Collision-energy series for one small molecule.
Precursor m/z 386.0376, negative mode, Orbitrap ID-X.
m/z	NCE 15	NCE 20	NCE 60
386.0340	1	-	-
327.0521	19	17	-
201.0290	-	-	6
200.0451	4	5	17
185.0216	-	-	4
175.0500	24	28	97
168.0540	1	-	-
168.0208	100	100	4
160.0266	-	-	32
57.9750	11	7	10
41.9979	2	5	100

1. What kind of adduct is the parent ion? [M-H]-
2. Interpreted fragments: 175.0500 C9H7N2O2-; 160.0266 C8H4N2O2-; 41.9979 CNO-
3. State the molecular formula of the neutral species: C18H14ClN3O3S
4. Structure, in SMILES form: C(=S)(NC(=O)c1ccc(C)c(Cl)c1)Nc1ccc2c(c1)C(=O)N(C)C2=O
